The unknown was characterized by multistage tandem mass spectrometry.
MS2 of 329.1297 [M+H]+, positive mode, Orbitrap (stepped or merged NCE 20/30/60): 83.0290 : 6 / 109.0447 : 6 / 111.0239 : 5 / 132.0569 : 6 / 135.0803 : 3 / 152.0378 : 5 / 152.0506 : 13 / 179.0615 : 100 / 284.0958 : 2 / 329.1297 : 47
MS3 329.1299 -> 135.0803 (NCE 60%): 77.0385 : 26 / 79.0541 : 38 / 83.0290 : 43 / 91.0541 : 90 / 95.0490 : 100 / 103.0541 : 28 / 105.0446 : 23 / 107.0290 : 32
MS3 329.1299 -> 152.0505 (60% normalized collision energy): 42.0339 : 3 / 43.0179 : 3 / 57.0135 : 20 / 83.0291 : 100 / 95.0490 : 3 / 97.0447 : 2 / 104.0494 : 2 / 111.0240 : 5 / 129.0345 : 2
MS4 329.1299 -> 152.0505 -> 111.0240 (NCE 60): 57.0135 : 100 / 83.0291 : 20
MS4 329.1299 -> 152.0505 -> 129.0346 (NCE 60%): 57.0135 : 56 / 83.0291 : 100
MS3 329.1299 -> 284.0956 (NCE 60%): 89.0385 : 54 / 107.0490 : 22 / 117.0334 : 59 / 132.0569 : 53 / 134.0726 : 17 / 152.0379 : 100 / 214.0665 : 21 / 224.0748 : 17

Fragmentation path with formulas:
C18H18FN2O3+ -(C9H7FN2O2)-> C9H11O+
C18H18FN2O3+ -(C2H5O)-> C16H13FN2O2+
Formula: C18H17FN2O3
Smiles: COc1ccc(C2CN(c3nc4ccc(F)cc4o3)CCO2)cc1
